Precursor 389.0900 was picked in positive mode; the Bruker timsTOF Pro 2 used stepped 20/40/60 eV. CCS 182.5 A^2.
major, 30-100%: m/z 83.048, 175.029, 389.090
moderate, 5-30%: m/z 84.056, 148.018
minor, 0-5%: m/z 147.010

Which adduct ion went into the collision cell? [M+H]+
Monoisotopic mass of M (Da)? 388.0817
Can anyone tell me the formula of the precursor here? C15H16F3N4O3S+
m/z 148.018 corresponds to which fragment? C3H6N3O2S+
Q: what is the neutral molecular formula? C15H15F3N4O3S
What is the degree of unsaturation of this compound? 9
Which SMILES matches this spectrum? Cn1nncc1S(=O)(=O)N1CC=C(c2cccc(OC(F)(F)F)c2)CC1
